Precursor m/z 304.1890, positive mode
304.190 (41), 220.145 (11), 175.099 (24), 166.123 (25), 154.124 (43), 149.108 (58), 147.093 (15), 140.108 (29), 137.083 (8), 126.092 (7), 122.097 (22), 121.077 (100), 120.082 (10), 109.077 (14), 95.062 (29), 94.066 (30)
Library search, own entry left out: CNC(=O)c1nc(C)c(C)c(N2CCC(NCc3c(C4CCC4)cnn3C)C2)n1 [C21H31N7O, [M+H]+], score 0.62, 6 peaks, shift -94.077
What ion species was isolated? [M+H]+
Neutral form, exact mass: 303.1808
Which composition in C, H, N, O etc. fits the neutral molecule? C14H21N7O
PRECURSOR_FORMULA: C14H22N7O+
Single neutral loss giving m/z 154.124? C5H6N6
Translate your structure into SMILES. CC1CN(C2CCN(c3ccc4nnnn4n3)CC2)CCO1
Instrument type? Bruker timsTOF Pro 2
Which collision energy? 20 eV
Collision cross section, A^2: 165.9
